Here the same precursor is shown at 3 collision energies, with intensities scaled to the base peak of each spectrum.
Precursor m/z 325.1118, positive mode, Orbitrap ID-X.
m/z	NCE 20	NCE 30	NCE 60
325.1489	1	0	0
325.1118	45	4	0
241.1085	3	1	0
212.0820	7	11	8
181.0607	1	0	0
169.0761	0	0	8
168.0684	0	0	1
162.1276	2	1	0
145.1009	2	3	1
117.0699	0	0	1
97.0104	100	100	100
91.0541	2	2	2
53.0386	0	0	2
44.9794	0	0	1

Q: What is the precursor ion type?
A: [M+H]+
Q: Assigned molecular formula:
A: C17H16N4OS
Q: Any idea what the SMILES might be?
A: O=C(NCc1cccs1)NCc1cccnc1-c1cccnc1
